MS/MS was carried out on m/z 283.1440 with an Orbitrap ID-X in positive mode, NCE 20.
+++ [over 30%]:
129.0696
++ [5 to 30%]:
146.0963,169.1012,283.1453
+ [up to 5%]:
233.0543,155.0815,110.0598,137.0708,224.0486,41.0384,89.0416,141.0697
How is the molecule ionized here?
[M+H]+
Anyone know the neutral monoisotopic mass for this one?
282.1368
What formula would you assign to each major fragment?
155.0815 C7H11N2O2+; 146.0963 C10H12N+; 137.0708 C7H9N2O+; 129.0696 C10H9+; 110.0598 C6H8NO+; 41.0384 C3H5+
m/z 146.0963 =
C10H12N+
Elemental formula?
C17H18N2O2
Rings/DBs:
10
What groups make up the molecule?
amide, benzene ring
Annotation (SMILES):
O1N=C(C2CC2)CC1C(=O)NC1C2Cc3ccccc3C21
